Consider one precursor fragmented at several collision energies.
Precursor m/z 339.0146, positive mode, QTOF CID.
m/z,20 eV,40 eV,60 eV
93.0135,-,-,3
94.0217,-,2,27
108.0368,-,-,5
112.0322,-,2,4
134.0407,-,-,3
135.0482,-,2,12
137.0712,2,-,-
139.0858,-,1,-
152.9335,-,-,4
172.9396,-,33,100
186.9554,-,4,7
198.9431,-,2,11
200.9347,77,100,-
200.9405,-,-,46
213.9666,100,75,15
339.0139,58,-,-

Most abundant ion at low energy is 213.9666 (C8H6BrFN+); at high energy it is 172.9396 (C6H3BrF+).
- Precursor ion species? [M+H]+
- Dominant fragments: 213.9666 C8H6BrFN+, 200.9347 C7H3BrFO+, 198.9431 C7H3BrFN+, 172.9396 C6H3BrF+, 135.0482 C8H6FN+, 94.0217 C6H3F+
- Molecular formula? C14H12BrFN2O2
- Candidate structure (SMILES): COc1cccnc1N(C)C(=O)c1cc(F)ccc1Br
